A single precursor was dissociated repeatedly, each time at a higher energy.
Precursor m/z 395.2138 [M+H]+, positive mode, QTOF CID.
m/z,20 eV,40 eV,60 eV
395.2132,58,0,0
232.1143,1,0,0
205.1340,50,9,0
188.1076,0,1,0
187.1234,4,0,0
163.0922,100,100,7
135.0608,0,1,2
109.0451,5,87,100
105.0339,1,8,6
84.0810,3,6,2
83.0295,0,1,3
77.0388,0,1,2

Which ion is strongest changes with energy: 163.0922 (C11H12F+) at the low end, 109.0451 (C7H6F+) at the high end.
1. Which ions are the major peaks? 205.1340 C12H17N2O+; 163.0922 C11H12F+; 109.0451 C7H6F+
2. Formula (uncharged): C24H27FN2O2
3. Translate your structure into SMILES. O=C(NC1CCN(C(=O)C2(c3cccc(F)c3)CCCC2)CC1)c1ccccc1
